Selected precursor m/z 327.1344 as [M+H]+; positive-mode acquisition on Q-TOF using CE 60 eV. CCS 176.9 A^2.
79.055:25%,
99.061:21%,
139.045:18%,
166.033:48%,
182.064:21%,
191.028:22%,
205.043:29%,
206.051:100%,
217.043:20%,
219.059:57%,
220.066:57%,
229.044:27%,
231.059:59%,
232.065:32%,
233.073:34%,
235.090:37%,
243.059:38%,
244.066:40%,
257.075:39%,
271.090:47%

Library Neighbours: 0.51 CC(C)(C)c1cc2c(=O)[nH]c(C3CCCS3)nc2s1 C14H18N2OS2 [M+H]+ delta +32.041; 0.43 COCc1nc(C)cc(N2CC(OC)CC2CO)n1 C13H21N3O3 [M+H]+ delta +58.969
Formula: C16H20F2N2OS
Smiles: CC(C)(C)c1cc2c(=O)[nH]c(C3CCCC(F)(F)C3)nc2s1
